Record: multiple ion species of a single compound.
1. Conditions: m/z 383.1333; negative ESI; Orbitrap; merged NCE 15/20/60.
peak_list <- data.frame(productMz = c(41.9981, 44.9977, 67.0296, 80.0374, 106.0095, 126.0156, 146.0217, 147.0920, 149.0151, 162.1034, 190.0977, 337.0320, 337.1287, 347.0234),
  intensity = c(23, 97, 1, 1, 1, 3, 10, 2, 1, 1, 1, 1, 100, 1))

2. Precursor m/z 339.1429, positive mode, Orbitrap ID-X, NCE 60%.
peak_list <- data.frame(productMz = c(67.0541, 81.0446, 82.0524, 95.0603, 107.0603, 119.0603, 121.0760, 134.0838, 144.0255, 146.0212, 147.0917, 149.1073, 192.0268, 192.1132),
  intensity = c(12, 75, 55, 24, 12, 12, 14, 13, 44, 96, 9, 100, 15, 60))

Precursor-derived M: 338.1351 from 383.1333 as [M+HCOO]-; 338.1356 from 339.1429 as [M+H]+.
Which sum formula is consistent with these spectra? C16H17F3N4O. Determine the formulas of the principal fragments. from the [M+HCOO]- precursor, 337.1287 C16H16F3N4O-, 146.0217 C6H3F3N-, 41.9981 CNO-. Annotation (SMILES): O=C(c1ncccc1C(F)(F)F)N1CCC(Cc2ncc[nH]2)CC1.
